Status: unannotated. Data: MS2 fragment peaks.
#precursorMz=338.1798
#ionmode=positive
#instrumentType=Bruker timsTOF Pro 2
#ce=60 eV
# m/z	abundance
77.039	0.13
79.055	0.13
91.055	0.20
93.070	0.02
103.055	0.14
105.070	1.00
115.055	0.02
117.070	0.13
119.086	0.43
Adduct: [M+H]+
Neutral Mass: 337.1712
Precursor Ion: C18H28NO3S+
Fragments: 105.070 C8H9+, 103.055 C8H7+, 91.055 C7H7+, 79.055 C6H7+, 77.039 C6H5+
Diagnostic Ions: 91.055 = benzyl/tropylium, 77.039 = phenyl
Formula: C18H27NO3S
Groups: amide; benzene ring
Smiles: Cc1cccc(C(NC(=O)C2CCS(=O)(=O)CC2)C(C)(C)C)c1
